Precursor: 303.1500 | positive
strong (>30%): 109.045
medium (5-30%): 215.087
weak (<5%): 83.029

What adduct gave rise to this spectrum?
[M+H]+
What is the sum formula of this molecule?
C17H19FN2O2
Anything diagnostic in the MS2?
109.045 = fluorobenzyl
Report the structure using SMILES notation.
CC(NCc1ccc(OCc2cccc(F)c2)cc1)C(N)=O
Compound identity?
Safinamide
Instrument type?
Orbitrap ID-X
Energy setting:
stepped or merged NCE 20/30/60
